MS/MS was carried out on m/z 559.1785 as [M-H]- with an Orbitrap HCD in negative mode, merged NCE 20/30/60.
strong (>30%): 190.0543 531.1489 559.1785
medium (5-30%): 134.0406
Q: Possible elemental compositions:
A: C26H35Cl2FN2O6 (+0.3 ppm), C19H35Cl2FN8O4S (-0.9 ppm), C30H26F2N4O5 (-2.4 ppm), C23H34ClF5N4S2 (+4.3 ppm), C24H34Cl2F4N2O4 (+4.6 ppm); 321 CHNOPSFCl formulas within 5 ppm
Q: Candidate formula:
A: C30H26F2N4O5
Q: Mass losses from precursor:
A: C2H4 (ethylene) to 531.1489
Q: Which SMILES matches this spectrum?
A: CCOc1cn(-c2ccc(F)cc2C)nc1C(=O)Nc1ccc(Oc2ccnc3cc(OC)c(OC)cc23)c(F)c1
